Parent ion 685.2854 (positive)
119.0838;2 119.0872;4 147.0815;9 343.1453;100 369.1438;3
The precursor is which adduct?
[2M+H]+
What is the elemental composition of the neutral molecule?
C19H19FN2O3
What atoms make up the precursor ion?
C38H39F2N4O6+
Fragmentation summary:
343.1453 C19H20FN2O3+
Any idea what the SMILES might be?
C=CCOc1ccccc1CNC(=O)c1ccc(F)c(NC(C)=O)c1
Can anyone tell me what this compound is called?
3-acetamido-4-fluoro-N-{[2-(prop-2-en-1-yloxy)phenyl]methyl}benzamide
Instrument:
Bruker timsTOF Pro 2
CE:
20 eV
Collision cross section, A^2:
249.4
